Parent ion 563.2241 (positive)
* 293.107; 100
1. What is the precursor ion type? [2M+Na]+
2. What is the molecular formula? C16H15FN2O
3. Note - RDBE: 10
4. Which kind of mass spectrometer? Bruker timsTOF Pro 2
5. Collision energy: 20 eV
6. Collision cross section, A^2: 237.8
